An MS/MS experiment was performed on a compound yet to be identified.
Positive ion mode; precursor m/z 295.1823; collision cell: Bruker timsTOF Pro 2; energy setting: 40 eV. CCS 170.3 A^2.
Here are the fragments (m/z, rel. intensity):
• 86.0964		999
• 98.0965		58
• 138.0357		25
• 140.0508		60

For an [M+H]+ ion, the uncharged species has mass 295.1823 - 1.0073 = 294.1750 Da.
13 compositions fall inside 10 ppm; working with C16H23FN2O2 (+2.3 ppm; RDBE 6).
Reading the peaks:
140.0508 C7H7FNO+, loss of C9H17NO
98.0965 C6H12N+, loss of C10H12FNO2
86.0964 C5H12N+, loss of C11H12FNO2
Assign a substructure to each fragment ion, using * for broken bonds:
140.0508 *COc1cc(F)ccc1N*
86.0964 *CN(C)C(C)C
Annotation: CC(C)N(C)CC(=O)Nc1ccc(F)cc1OCC1CC1, C16H23FN2O2
